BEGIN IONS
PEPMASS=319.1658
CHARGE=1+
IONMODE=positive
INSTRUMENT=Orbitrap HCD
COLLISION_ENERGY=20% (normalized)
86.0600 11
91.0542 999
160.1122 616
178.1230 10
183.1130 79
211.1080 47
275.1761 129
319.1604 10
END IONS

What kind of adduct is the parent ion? [M+H]+
What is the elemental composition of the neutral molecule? C17H22N2O4
Canonical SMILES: O=C(OCc1ccccc1)N1CCCC1C(=O)N1CCOCC1
